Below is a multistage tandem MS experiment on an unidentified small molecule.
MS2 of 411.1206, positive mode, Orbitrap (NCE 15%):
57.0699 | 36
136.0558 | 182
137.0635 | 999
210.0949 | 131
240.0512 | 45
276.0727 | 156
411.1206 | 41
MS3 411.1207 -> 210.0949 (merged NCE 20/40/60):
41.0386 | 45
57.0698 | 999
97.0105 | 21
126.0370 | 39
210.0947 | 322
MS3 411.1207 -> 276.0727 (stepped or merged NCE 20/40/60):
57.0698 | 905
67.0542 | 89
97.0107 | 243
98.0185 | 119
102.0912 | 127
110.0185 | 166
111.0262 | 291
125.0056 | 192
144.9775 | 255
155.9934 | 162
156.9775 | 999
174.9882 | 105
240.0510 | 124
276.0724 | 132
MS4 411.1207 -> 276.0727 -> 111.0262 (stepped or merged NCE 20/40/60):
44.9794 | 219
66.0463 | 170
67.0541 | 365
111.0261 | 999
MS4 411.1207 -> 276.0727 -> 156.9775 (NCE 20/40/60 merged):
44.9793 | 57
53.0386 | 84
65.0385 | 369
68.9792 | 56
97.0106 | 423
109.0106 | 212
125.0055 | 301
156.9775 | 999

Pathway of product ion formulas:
C19H24FN2O3S2+ -(C8H8FNO2S)-> C11H16NOS+
C19H24FN2O3S2+ -(C8H6FN)-> C11H18NO3S2+ -(C5H11NO3S)-> C6H7S+
C19H24FN2O3S2+ -(C8H6FN)-> C11H18NO3S2+ -(C5H13NO2)-> C6H5OS2+
Question: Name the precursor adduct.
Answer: [M+H]+
Question: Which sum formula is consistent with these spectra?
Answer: C19H23FN2O3S2
Question: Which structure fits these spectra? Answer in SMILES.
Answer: CC(C)(C)C(=O)NCCc1ccc(S(=O)(=O)N2CCc3cc(F)ccc32)s1
